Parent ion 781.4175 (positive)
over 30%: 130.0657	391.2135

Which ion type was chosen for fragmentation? [2M+H]+. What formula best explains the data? C23H26N4O2. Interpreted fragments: 391.2135 C23H27N4O2+; 130.0657 C9H8N+. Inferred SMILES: CCN(CC(=O)Nc1cccc(C(=O)NC2CC2)c1)Cc1ccc2[nH]ccc2c1. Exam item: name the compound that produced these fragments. N-cyclopropyl-3-(2-{ethyl[(1H-indol-5-yl)methyl]amino}acetamido)benzamide. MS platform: Bruker timsTOF Pro 2. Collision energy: stepped 20/40/60 eV. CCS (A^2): 274.6.
